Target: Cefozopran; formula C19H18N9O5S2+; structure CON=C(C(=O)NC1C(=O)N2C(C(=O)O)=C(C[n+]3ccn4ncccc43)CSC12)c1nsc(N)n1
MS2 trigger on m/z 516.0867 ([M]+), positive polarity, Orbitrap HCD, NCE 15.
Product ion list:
strong (>30%): 120.056 [C6H6N3+]
medium (5-30%): 167.028 [C7H7N2OS+] 369.043 [C12H13N6O4S2+]
weak (<5%): 325.054 [C11H13N6O2S2+] 397.039 [C13H13N6O5S2+]
